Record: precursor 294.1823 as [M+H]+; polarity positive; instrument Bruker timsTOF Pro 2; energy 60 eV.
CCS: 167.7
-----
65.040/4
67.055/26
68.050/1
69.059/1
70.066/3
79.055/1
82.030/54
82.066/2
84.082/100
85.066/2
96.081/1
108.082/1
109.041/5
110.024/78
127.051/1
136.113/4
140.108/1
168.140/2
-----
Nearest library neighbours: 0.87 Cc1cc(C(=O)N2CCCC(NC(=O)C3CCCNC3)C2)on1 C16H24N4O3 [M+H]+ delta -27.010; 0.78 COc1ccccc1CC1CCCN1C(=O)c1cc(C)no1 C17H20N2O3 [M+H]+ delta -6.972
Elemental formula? C15H23N3O3
Elemental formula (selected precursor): C15H24N3O3+
Structure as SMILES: C(=O)(Cc1ccon1)NC1CCCC1N1CCC(OC)C1
Identity: N-[(1R,2S)-2-(3-methoxypyrrolidin-1-yl)cyclopentyl]-2-(1,2-oxazol-3-yl)acetamide
